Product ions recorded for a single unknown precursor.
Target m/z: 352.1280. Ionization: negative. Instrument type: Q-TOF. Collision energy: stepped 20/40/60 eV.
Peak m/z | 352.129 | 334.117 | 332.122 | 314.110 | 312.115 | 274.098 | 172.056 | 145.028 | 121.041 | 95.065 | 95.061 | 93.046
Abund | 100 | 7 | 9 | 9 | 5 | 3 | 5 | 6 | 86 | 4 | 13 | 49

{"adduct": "[M-H]-", "neutral_mass": "353.1351", "precursor_ion": "C17H17F3N3O2-", "fragments": "334.117 C17H15F3N3O-, 332.122 C17H16F2N3O2-, 314.110 C17H14F2N3O-, 312.115 C17H15FN3O2-, 145.028 C7H4F3-, 121.041 C6H5N2O-, 95.061 C5H7N2-, 93.046 C5H5N2-", "neutral_losses": "H2O (water) to 334.117; FH (hydrogen fluoride) to 332.122", "formula": "C17H18F3N3O2", "rdbe": "9", "groups": "amide, alcohol, benzene ring, pyrrolidine, imidazole, trifluoromethyl", "name": "1-{4-hydroxy-2-[2-(trifluoromethyl)phenyl]pyrrolidin-1-yl}-2-(5-methyl-1H-imidazol-4-yl)ethan-1-one", "smiles": "Cc1[nH]cnc1CC(=O)N1CC(O)CC1c1ccccc1C(F)(F)F"}
